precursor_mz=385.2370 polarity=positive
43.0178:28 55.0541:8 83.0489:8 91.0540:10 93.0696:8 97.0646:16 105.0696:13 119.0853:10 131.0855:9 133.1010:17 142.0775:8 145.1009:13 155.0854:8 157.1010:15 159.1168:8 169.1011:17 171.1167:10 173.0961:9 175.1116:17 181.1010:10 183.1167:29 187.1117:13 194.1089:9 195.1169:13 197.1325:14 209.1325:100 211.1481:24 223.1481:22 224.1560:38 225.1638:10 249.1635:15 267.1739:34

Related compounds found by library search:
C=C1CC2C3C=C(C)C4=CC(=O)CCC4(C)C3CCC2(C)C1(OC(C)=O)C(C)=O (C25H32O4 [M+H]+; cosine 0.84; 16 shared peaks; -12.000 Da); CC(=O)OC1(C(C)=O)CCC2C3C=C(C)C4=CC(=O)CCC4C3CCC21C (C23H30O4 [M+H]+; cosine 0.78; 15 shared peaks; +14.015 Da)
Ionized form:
[M+H]+
Exact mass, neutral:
384.2301
Based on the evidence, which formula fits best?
C24H32O4
For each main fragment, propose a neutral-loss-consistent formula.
267.1739 C19H23O+; 224.1560 C17H20+; 209.1325 C16H17+
rdbe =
9
What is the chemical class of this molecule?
Steroids and steroid derivatives / Pregnane steroids
What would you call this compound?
Megestrol acetate
Proposed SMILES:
CC(=O)OC1(C(C)=O)CCC2C3C=C(C)C4=CC(=O)CCC4(C)C3CCC21C
Instrument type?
Orbitrap ID-X
CE:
NCE 60%
